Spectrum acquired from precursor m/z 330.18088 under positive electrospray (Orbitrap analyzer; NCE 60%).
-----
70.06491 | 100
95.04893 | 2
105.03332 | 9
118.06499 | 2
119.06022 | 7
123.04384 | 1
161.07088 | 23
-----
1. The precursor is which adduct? [M+H]+
2. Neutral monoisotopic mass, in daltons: 329.1739
3. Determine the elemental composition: C18H23N3O3
4. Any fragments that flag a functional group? 70.06491 = pyrrolinium (proline/pyrrolidine immonium)
5. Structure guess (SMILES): CC(C)(C)OC(=O)N1CCCC1Cc1nnc(-c2ccccc2)o1
